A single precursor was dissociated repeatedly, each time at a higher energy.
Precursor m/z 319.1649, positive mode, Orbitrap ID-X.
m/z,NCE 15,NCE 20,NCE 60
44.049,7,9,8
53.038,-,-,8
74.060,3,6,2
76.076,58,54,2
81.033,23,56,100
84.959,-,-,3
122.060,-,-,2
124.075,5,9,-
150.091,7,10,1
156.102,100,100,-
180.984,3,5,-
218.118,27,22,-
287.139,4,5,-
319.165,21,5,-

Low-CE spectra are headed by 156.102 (C8H14NO2+); high-CE spectra are headed by 81.033 (C5H5O+).
By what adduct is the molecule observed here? [M+H]+. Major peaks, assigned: 156.102 C8H14NO2+, 81.033 C5H5O+, 76.076 C3H10NO+. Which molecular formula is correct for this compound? C17H22N2O4. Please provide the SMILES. CCOc1ccc(NC(=O)N(CCOC)Cc2ccoc2)cc1.
